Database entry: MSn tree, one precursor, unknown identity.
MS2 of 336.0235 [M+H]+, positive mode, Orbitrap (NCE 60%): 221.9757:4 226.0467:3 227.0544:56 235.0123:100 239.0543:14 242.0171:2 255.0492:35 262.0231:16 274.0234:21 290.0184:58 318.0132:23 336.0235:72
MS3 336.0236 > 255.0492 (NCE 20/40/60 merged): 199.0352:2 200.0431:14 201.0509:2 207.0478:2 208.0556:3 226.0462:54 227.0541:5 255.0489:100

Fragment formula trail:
C16H9ClF2NO3+ -(CH2ClO2)-> C15H7F2NO+
Formula	C16H8ClF2NO3
Class	Phenylquinolines
Smiles	c1(F)ccc(-n2cc(C(=O)O)c(=O)c3cc(F)c(Cl)cc32)cc1
